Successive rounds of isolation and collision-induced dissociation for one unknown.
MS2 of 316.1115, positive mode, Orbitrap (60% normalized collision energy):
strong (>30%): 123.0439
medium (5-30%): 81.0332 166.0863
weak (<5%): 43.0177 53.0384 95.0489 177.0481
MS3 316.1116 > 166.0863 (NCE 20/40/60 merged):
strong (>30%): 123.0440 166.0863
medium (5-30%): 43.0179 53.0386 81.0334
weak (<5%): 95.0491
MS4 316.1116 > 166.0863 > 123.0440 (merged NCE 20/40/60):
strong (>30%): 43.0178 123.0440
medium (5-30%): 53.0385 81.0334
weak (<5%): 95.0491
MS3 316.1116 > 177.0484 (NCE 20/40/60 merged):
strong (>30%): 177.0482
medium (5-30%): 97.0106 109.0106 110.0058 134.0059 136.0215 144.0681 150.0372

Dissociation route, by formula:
C16H18N3O2S+ -(C7H6N2S)-> C9H12NO2+ -(C2H5N)-> C7H7O2+
C16H18N3O2S+ -(C7H9NO2)-> C9H9N2S+
adduct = [M+H]+
formula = C16H17N3O2S
smiles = Cc1cc(C(=O)NCCn2ccc(-c3cccs3)n2)c(C)o1
